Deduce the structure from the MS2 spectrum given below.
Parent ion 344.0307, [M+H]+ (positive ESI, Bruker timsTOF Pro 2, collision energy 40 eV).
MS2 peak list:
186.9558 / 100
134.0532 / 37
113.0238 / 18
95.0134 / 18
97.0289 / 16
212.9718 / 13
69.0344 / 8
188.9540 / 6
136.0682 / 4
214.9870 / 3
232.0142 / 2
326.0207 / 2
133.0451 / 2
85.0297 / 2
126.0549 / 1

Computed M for [M+H]+: 344.0307 - 1.0073 = 343.0234
The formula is C14H15BrFNO3 (+4.3 ppm, RDBE 7).
Working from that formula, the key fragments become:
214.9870 C9H9BrF+, loss of C5H7NO3
212.9718 C9H7BrF+, loss of C5H9NO3
186.9558 C7H5BrF+, loss of C7H11NO3
136.0682 C9H9F+, loss of C5H7BrNO3
134.0532 C9H7F+, loss of C5H9BrNO3
113.0238 C5H5O3+, loss of C9H11BrFN
97.0289 C5H5O2+, loss of C9H11BrFNO
69.0344 C4H5O+, loss of C10H11BrFNO2
Structural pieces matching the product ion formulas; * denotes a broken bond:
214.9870 *CCCc1ccc(Br)cc1F
212.9718 *CCCc1ccc(Br)cc1F
186.9558 *Cc1ccc(Br)cc1F
136.0682 *CCCc1ccc(*)cc1F
Structure: O=C(O)C1(C(=O)NCCCc2ccc(Br)cc2F)CC1 (C14H15BrFNO3).
